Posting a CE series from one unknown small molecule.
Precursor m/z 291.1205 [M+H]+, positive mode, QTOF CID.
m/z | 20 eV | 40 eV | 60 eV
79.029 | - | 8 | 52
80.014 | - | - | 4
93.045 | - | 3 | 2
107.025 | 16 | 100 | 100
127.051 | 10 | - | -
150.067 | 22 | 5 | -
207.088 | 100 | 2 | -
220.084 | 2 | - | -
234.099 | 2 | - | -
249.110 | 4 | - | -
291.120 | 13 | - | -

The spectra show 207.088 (C9H11N4O2+) as the strongest signal at low energy, with 107.025 (C5H3N2O+) taking its place at high energy.
Which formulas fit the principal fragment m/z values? 207.088 C9H11N4O2+; 150.067 C7H8N3O+; 107.025 C5H3N2O+; 79.029 C4H3N2+
Candidate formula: C12H14N6O3
SMILES: Cc1nc(CN(C)c2c(C#N)c(=O)n(C)c(=O)n2C)no1
